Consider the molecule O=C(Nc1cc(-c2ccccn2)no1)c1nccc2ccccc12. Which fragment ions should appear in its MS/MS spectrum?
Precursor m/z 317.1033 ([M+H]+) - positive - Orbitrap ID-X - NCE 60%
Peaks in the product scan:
78.0333	5
96.0439	28
107.0598	4
117.0442	4
128.0489	30
145.0391	4
146.0595	100
155.0597	2
